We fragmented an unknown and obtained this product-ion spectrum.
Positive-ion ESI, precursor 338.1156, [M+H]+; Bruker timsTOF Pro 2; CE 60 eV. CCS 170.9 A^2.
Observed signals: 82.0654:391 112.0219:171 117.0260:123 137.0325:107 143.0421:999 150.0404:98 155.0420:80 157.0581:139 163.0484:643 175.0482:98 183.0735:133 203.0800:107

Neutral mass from [M+H]+: 338.1156 - 1.0073 = 337.1083 Da.
68 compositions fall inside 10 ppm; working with C13H18F3N3O2S (+3.4 ppm; RDBE 5).
Top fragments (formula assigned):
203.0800 C9H10F3N2+, loss of C4H9NO2S
175.0482 C7H6F3N2+, loss of C6H13NO2S
163.0484 C6H6F3N2+, loss of C7H13NO2S
155.0420 C7H5F2N2+, loss of C6H14FNO2S
137.0325 C4H4F3N2+, loss of C9H15NO2S
117.0260 C4H3F2N2+, loss of C9H16FNO2S
112.0219 C5H6NS+, loss of C8H13F3N2O2
82.0654 C5H8N+, loss of C8H11F3N2O2S
The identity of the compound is C=CCCS(=O)(=O)N1CCC(c2ncc(C(F)(F)F)[nH]2)CC1, formula C13H18F3N3O2S.
